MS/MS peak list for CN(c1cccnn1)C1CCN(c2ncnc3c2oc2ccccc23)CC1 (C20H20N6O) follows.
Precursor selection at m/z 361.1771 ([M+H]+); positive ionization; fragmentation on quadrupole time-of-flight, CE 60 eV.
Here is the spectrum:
252.1128:3[C15H14N3O+] 224.0823:23[C13H10N3O+] 223.0722:2 210.0678:3[C12H8N3O+] 198.0670:100[C11H8N3O+] 186.0671:3[C10H8N3O+] 184.0645:3 171.0569:7[C10H7N2O+] 169.0403:57[C10H5N2O+] 144.0448:3 122.0709:3[C6H8N3+] 116.0496:2 114.0345:5 110.0725:4[C5H8N3+] 82.0648:3[C5H8N+]
